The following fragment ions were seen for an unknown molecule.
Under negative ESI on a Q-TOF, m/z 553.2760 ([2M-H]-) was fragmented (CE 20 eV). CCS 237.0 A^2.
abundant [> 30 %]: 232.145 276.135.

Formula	C14H19N3O3
Smiles	Cn1nccc1C(NC(=O)C1CCC=CCC1)C(=O)O
